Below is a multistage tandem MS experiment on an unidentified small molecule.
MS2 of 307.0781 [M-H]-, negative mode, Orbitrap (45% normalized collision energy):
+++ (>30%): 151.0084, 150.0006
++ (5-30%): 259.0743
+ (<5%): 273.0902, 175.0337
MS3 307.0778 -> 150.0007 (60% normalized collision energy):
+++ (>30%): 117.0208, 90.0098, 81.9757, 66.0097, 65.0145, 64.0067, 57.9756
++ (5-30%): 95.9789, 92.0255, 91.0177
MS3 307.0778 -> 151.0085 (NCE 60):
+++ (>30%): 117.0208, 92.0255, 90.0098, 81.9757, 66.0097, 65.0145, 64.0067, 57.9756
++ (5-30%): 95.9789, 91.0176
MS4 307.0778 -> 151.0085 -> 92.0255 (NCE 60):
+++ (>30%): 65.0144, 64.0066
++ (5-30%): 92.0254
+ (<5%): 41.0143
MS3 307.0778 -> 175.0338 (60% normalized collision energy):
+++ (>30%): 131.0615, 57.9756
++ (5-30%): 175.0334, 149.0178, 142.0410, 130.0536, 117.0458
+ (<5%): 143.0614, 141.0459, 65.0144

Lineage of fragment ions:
C15H11N6S- -(C10H9N2)-> C5H2N4S-
C15H11N6S- -(C10H8N2)-> C5H3N4S- -(CHNS)-> C4H2N3-
C15H11N6S- -(C6H4N4)-> C9H7N2S-
From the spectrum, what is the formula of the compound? C15H12N6S. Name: 2-methyl-3-[(9H-purin-6-ylsulfanyl)methyl]quinoxaline. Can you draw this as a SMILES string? Cc1nc2ccccc2nc1CSc1ncnc2nc[nH]c12.
